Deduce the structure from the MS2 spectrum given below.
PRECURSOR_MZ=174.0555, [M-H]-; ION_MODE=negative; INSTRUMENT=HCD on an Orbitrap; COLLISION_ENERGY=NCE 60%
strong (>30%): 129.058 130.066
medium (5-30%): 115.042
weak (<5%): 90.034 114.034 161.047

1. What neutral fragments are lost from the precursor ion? CO2 (carbon dioxide) to 130.066
2. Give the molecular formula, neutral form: C10H9NO2
3. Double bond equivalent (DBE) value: 7
4. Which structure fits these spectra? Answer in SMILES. Cc1cccc2[nH]c(C(=O)O)cc12
